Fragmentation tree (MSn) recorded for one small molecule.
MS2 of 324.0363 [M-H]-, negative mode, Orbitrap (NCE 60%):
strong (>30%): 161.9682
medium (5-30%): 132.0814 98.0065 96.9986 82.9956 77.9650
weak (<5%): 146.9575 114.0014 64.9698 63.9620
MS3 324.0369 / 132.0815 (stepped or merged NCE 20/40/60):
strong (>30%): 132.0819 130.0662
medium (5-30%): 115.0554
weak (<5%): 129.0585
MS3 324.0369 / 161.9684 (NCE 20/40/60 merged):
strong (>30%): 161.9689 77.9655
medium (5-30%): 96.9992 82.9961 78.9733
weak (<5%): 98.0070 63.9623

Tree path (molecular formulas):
C14H14NO4S2-, minus C5H4O4S2 gives C9H10N-
C14H14NO4S2-, minus C10H10O2 gives C4H4NO2S2-
Proposed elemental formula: C14H15NO4S2. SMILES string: O=C(O)Cc1ccc(CCNS(=O)(=O)c2ccsc2)cc1.
